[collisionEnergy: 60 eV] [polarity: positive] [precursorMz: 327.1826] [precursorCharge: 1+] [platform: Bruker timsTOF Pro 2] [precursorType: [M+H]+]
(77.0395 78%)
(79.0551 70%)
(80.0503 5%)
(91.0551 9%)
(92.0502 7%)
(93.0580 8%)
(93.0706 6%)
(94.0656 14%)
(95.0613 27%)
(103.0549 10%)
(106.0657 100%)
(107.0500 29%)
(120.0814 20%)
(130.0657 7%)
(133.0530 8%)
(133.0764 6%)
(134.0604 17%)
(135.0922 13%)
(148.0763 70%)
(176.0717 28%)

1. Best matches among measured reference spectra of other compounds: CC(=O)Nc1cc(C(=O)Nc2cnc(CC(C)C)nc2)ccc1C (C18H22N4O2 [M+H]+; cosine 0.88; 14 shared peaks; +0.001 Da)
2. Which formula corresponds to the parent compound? C18H22N4O2
3. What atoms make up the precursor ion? C18H23N4O2+
4. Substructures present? amide, benzene ring, pyrrolidine, pyrazole
5. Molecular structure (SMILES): Cc1ccc(C(=O)N2CCC(c3cnn(C)c3)C2)cc1NC(C)=O
